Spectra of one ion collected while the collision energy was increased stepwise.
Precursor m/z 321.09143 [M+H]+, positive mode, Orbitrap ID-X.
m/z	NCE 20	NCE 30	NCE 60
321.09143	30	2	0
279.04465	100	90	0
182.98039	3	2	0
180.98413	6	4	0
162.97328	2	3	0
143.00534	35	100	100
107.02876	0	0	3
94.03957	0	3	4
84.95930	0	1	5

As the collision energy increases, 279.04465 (C12H9ClFN4O+) gives way to 143.00534 (C7H5ClF+) as the dominant ion.
- For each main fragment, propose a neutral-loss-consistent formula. 279.04465 C12H9ClFN4O+; 143.00534 C7H5ClF+
- Chemical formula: C15H14ClFN4O
- Tentative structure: n1(Cc2cccc(Cl)c2F)cnc2c(cnn2C(C)C)c1=O
